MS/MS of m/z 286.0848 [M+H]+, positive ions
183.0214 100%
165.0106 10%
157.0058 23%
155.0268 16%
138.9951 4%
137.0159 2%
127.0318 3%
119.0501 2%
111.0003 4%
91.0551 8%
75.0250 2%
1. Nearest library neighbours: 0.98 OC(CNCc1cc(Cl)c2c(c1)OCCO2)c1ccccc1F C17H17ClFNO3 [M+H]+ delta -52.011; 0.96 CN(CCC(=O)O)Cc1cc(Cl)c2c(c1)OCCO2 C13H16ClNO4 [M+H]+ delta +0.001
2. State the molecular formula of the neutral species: C13H16ClNO4
3. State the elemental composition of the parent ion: C13H17ClNO4+
4. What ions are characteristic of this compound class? 91.0551 = benzyl/tropylium
5. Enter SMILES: CC(C(=O)O)N(C)Cc1cc(Cl)c2c(c1)OCCO2
6. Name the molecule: 2-{[(8-chloro-2,3-dihydro-1,4-benzodioxin-6-yl)methyl](methyl)amino}propanoic acid
7. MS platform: Bruker timsTOF Pro 2
8. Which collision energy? 40 eV
9. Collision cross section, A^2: 164.2
